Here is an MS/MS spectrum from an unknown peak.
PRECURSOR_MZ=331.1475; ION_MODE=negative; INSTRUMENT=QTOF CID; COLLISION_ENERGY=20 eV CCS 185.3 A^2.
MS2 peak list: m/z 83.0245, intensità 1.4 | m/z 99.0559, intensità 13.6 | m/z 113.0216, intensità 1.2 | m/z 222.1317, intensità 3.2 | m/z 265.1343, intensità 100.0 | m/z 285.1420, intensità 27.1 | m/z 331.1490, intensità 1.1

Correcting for [M+HCOO]-, the parent compound comes out at 331.1475 - 44.9982 = 286.1493 Da.
Mass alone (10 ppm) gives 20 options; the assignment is C14H20F2N2O2, error 0.0 ppm, RDBE 5.
Major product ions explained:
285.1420 C14H19F2N2O2-, loss of formic acid from the adduct (CH2O2)
265.1343 C14H18FN2O2-, loss of CH3FO2
99.0559 C4H7N2O-, loss of C11H14F2O3
On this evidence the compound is 1-[1-(2,4-difluorophenyl)-2-methylpropyl]-3-[(2R)-2-hydroxypropyl]urea (C14H20F2N2O2), SMILES CC(O)CNC(=O)NC(c1ccc(F)cc1F)C(C)C.
